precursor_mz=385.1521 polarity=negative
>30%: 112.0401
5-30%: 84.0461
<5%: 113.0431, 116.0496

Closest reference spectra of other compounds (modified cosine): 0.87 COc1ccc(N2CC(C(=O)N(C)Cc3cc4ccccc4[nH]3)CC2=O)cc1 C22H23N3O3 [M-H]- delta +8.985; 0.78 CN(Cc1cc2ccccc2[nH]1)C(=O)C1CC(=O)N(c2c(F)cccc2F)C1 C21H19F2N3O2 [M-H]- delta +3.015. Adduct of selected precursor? [M+HCOO]-. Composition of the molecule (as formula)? C18H20N4O3. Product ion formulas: 112.0401 C5H6NO2-; 84.0461 C4H6NO-. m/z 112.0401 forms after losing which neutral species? C14H15N3O3. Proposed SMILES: CNC(=O)C1CC(=O)N(C2CN(C(=O)Cc3cccc(C#N)c3)C2)C1. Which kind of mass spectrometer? Bruker timsTOF Pro 2. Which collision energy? 40 eV. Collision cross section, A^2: 193.4.
